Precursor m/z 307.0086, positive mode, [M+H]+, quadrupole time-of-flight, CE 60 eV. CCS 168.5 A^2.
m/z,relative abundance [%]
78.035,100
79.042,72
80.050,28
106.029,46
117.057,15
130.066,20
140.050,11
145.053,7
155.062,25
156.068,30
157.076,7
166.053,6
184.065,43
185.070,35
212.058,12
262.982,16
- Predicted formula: C13H11BrN2O2
- Degree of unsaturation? 9
- Which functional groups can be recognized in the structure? amide, methoxy, benzene ring, pyridine, aryl bromide
- Identify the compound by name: N-(4-bromo-3-methoxyphenyl)pyridine-3-carboxamide
- Suggested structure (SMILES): COc1cc(NC(=O)c2cccnc2)ccc1Br
